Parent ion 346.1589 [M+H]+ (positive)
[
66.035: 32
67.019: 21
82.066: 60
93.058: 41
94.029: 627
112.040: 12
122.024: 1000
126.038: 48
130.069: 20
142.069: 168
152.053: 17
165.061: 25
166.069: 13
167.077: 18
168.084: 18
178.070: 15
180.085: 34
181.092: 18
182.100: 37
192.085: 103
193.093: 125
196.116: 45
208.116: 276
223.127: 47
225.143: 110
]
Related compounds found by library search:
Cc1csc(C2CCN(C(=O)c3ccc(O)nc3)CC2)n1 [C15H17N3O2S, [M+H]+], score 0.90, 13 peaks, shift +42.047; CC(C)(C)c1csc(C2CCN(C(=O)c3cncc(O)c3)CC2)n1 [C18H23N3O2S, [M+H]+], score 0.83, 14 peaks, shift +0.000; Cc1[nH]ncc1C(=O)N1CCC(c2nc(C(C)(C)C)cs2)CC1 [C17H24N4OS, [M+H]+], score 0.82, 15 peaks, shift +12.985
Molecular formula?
C18H23N3O2S
Determine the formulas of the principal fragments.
208.116 C12H18NS+, 122.024 C6H4NO2+, 94.029 C5H4NO+
SMILES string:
CC(C)(C)c1csc(C2CCN(C(=O)c3cccnc3O)CC2)n1
Which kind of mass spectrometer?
Bruker timsTOF Pro 2
Collision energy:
60 eV
Collision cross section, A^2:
175.7
